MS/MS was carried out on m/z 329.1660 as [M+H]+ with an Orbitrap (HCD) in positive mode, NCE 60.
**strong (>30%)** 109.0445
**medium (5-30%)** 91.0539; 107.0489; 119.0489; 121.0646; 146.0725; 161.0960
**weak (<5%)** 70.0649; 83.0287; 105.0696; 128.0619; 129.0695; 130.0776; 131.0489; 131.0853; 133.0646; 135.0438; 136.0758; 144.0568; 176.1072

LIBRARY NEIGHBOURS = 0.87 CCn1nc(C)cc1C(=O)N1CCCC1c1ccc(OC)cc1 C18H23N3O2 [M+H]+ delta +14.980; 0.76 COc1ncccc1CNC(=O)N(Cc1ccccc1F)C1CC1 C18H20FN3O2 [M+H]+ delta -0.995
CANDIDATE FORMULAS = C19H21FN2O2 (+0.1 ppm), C11H23ClF2N6O (-0.8 ppm), C20H25O2P (-1.5 ppm), C14H24F4N2S (-2.8 ppm); 22 CHNOPSFCl formulas within 5 ppm
FORMULA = C19H21FN2O2
DIAGNOSTIC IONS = 109.0445 = fluorobenzyl, 91.0539 = benzyl/tropylium
SMILES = COc1ccc(C2CCN(C(=O)NCc3ccc(F)cc3)C2)cc1
NAME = N-[(4-fluorophenyl)methyl]-3-(4-methoxyphenyl)pyrrolidine-1-carboxamide
